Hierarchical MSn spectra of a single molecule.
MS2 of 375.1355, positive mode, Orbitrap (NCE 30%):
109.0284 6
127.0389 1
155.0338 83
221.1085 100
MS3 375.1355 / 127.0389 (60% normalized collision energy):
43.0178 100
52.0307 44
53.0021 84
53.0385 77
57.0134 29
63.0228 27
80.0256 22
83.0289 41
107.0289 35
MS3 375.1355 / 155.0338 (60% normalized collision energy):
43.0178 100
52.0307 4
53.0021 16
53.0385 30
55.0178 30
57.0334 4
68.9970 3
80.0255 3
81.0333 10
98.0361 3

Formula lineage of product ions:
C19H20FN2O5+, minus C13H13FN2O2 gives C6H7O3+
C19H20FN2O5+, minus C12H13FN2O gives C7H7O4+
- Identify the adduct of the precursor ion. [M+H]+
- Which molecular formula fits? C19H19FN2O5
- Enter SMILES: O=c1cc(CO)oc(CN2CCC(c3noc4cc(F)ccc34)CC2)c1O
